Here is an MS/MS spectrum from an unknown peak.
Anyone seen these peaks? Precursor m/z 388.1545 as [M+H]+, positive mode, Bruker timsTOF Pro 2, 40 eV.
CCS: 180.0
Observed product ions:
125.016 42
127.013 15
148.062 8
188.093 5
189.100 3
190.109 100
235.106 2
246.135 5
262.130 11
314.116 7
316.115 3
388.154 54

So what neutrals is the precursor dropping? C3H6O2 (C3H6O2 (methyl acetate or propionic acid)) to 314.116. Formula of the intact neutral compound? C19H22ClN5O2. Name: 1-[(2-chlorophenyl)methoxy]-3-[6-(pyrrolidin-1-yl)-9H-purin-9-yl]propan-2-ol. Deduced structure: OC(COCc1ccccc1Cl)Cn1cnc2c(N3CCCC3)ncnc21.
